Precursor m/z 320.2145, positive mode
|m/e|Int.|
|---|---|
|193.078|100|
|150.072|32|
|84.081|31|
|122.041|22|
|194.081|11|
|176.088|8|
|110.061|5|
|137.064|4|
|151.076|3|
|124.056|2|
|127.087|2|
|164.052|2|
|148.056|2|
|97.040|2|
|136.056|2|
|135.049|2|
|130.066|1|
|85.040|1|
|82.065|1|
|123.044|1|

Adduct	[M+H]+
Neutral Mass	319.2060
Candidate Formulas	C18H26FN3O (+3.9 ppm), C8H24F3N9O (+5.1 ppm), C21H25N3 (+7.4 ppm), C13H26F5N3 (+7.9 ppm), C11H23F2N9 (+8.7 ppm); 14 CHNOPSFCl formulas within 10 ppm
Formula	C18H26FN3O
Fragments	193.078 C10H10FN2O+, 176.088 C11H11FN+, 150.072 C9H9FN+, 122.041 C7H5FN+, 84.081 C5H10N+
Smiles	CCC1(CNC(=O)N2CCC(Nc3ccccc3F)CC2)CC1
Name	N-[(1-ethylcyclopropyl)methyl]-4-[(2-fluorophenyl)amino]piperidine-1-carboxamide
Instrument	Bruker timsTOF Pro 2
Collision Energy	40 eV
